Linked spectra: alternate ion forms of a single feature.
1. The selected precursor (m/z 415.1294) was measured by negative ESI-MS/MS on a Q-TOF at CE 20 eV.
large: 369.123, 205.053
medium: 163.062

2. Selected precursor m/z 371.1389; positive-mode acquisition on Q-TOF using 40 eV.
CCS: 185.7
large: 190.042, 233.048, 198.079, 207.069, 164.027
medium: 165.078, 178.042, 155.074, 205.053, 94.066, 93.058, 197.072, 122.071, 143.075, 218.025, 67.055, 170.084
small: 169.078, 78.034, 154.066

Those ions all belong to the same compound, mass 370.1312 from 415.1294 as [M+HCOO]-; 370.1316 from 371.1389 as [M+H]+.
1. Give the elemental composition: C18H19ClN6O
2. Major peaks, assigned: from the [M+H]+ precursor, 233.048 C12H10ClN2O+, 207.069 C11H12ClN2+, 190.042 C11H9ClN+, 165.078 C7H9N4O+, 164.027 C9H7ClN+
3. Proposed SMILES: C=CCn1cc(CNC(=O)N2CCn3c(cc4c(Cl)cccc43)C2)nn1
